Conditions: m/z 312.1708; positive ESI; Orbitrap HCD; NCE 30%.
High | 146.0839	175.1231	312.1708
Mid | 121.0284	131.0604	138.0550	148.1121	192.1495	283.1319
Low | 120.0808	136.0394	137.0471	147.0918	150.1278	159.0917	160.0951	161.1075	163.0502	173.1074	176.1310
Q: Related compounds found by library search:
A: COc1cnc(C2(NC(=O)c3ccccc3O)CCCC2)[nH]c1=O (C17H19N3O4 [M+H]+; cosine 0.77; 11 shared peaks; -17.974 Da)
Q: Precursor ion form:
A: [M+H]+
Q: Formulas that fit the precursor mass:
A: C9H23FN7O2P (+0.1 ppm), C10H23ClFN7O (-0.5 ppm), C18H21N3O2 (+0.5 ppm), C11H21N9S (-1.7 ppm), C16H26NO3P (-4.8 ppm); 13 CHNOPSFCl formulas within 5 ppm
Q: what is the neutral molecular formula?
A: C18H21N3O2
Q: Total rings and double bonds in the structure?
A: 10
Q: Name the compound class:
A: Benzenoids > Benzene and substituted derivatives > Benzoic acids and derivatives
Q: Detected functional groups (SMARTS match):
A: amide; phenol; aniline nitrogen; benzene ring
Q: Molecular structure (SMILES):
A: CCN(CC)c1ccc(C=NNC(=O)c2ccc(O)cc2)cc1
